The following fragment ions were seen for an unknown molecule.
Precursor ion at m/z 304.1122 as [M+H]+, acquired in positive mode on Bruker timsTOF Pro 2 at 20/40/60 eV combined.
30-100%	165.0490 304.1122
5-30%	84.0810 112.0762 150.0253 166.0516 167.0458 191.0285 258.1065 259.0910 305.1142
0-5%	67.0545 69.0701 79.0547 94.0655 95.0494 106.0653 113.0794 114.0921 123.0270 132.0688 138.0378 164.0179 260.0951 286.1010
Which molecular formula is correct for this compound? C15H17N3O2S. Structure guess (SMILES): Cc1ccc2nc(NC(=O)C3CCCCC(=O)N3)sc2c1.
